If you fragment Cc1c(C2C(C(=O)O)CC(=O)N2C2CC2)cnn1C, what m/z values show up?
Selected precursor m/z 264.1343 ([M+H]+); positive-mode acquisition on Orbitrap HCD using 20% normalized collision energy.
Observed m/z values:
mass/charge;norm. int.;Ion
58.0651;33;C3H8N+
96.0807;11;C6H10N+
97.0760;12;C5H9N2+
109.0760;8;C6H9N2+
124.0756;3;C7H10NO+
135.0916;52;C8H11N2+
163.0865;27;C9H11N2O+
168.0656;8;C8H10NO3+
179.0815;19;C9H11N2O2+
207.0765;6;C10H11N2O3+
218.1288;6;C12H16N3O+
220.1444;7;C12H18N3O+
246.1236;16;C13H16N3O2+
264.1339;100;C13H18N3O3+
